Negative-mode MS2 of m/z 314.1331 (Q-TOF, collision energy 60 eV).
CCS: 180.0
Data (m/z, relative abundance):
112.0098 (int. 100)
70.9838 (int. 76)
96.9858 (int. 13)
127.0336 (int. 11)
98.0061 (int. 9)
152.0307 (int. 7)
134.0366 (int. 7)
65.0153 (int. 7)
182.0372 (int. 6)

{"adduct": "[M-H]-", "formula": "C17H21N3OS", "smiles": "CNc1snc(C)c1C(=O)NCC1CCCc2ccccc21"}
